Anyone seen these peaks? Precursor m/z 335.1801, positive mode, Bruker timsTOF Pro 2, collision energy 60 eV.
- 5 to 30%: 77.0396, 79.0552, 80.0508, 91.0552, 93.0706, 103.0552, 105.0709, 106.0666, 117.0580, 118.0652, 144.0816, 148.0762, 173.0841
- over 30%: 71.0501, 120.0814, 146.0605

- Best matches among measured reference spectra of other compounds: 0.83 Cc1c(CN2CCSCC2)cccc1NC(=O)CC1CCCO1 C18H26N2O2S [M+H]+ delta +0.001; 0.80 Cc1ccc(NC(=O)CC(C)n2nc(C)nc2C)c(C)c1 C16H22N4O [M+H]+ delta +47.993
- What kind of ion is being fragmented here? [M+H]+
- What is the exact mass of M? 334.1715
- Candidate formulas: C18H26N2O2S (+4.0 ppm), C8H24F2N8O2S (+5.2 ppm), C15H24F2N2O4 (+7.2 ppm), C17H25F3O3 (-8.2 ppm), C20H27ClO2 (+8.6 ppm); 36 CHNOPSFCl formulas within 10 ppm
- So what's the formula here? C18H26N2O2S
- Which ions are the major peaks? 146.0605 C9H8NO+, 120.0814 C8H10N+, 71.0501 C4H7O+
- Which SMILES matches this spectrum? Cc1ccc(CN2CCSCC2)cc1NC(=O)CC1CCCO1
